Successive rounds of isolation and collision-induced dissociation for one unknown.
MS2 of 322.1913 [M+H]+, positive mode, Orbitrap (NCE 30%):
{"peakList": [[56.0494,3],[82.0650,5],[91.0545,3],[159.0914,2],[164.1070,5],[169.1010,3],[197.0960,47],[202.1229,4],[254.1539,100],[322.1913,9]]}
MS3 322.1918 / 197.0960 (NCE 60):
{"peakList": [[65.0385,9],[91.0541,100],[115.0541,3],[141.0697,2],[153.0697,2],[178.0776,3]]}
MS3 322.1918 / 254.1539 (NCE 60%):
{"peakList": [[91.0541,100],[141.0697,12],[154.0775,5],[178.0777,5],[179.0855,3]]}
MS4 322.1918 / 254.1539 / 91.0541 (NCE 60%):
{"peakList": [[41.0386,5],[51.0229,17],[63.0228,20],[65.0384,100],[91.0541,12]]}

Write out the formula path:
C20H24N3O+, minus C6H11N3 gives C14H13O+
C20H24N3O+, minus C3H4N2 gives C17H20NO+, minus C10H13NO gives C7H7+
FORMULA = C20H23N3O
SMILES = c1ccc(COc2cccc(CNCCCn3ccnc3)c2)cc1
